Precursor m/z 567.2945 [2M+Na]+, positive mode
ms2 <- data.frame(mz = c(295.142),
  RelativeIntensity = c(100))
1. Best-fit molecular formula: C16H20N2O2
2. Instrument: Bruker timsTOF Pro 2
3. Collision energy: stepped 20/40/60 eV
4. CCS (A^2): 230.1
